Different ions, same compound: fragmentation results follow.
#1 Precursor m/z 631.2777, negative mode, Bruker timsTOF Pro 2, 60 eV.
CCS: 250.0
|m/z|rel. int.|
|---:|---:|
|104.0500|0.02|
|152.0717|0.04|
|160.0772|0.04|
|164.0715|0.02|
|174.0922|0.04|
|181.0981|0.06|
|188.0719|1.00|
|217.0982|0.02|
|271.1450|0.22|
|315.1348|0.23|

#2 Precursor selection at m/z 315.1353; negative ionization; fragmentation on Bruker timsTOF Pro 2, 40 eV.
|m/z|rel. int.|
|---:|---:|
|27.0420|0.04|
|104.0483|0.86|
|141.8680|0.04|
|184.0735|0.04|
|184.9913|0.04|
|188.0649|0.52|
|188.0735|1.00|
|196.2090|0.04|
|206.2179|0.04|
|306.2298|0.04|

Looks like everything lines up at 316.1425 from 631.2777 as [2M-H]-; 316.1426 from 315.1353 as [M-H]- neutral.
Question: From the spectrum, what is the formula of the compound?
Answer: C17H20N2O4
Question: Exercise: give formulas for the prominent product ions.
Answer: from the [M-H]- precursor, 188.0735 C11H10NO2-
Question: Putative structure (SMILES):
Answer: O=C(O)c1cccc(CNC(=O)C2CC(=O)N(CC3CC3)C2)c1
